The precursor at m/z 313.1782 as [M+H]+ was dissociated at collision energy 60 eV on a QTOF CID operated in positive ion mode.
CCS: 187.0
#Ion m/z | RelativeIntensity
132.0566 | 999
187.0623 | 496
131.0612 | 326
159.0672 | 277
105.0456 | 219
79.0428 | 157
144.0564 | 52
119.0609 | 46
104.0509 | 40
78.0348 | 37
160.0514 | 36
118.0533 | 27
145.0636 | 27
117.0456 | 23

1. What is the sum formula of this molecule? C16H20N6O
2. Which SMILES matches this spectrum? n1ccc(-n2cc(NC(=O)N3CC(N)C4(CCC4)C3)cn2)cc1
